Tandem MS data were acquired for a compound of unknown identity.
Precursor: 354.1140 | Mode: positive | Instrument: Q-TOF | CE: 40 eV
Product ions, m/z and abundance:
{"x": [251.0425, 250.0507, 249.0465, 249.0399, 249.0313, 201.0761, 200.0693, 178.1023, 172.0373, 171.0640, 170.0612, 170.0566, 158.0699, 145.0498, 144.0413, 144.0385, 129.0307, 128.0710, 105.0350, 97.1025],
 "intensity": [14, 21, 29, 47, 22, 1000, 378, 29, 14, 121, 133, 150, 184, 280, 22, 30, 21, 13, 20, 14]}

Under [M+Na]+, neutral M equals 354.1140 - 22.9892 = 331.1248 Da.
Formula: C18H21NO3S, +1.7 ppm, RDBE 9 (one of 56 candidates at 10 ppm).
Candidate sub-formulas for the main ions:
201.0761 C10H12NNaO2+, loss of C8H9OS
171.0640 C9H10NNaO+, loss of C9H11O2S
170.0566 C9H9NNaO+, loss of C9H12O2S
145.0498 C7H8NNaO+, loss of C11H13O2S
Compound: COc1ccccc1NC(=O)C(C)S(=O)Cc1cccc(C)c1; Formula: C18H21NO3S
